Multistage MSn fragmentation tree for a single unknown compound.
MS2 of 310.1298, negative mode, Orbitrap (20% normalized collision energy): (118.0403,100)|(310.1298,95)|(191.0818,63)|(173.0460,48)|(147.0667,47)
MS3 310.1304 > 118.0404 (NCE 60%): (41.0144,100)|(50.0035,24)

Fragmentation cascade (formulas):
C16H16N5O2- -(C10H12N2O2)-> C6H4N3-
- Which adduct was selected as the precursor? [M-H]-
- What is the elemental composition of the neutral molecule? C16H17N5O2
- Identify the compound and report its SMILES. c1cc(OC)ccc1CNC(=O)NCc1nnc2ccccn12
